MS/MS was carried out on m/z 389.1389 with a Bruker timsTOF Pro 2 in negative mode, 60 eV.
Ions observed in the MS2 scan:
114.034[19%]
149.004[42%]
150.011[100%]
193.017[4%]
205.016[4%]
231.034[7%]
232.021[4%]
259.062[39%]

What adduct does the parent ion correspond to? [M-H]-
Empirical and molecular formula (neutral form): C19H23ClN4O3
Identify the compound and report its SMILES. O=C(NC1CCN(C(=O)c2cc3ccc(Cl)cc3[nH]2)CC1)N1CCOCC1
